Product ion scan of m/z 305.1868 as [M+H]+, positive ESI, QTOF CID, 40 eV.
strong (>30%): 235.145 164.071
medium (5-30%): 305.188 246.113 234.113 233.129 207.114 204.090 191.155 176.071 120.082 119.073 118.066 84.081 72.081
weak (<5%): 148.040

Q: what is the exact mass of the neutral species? 304.1787. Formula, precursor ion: C17H25N2O3+. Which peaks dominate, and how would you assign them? 235.145 C13H19N2O2+; 234.113 C13H16NO3+; 233.129 C13H17N2O2+; 176.071 C10H10NO2+; 164.071 C9H10NO2+; 120.082 C8H10N+; 118.066 C8H8N+; 72.081 C4H10N+. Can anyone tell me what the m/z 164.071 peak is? C9H10NO2+. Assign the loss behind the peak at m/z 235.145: C4H6O. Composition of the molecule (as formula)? C17H24N2O3. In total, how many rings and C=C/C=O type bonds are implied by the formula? 7. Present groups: ester, tertiary amine, aniline nitrogen, benzene ring, piperazine. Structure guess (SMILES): CCN1CCN(c2ccc(C(=O)OC3CCOC3)cc2)CC1. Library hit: oxolan-3-yl 4-(4-ethylpiperazin-1-yl)benzoate.
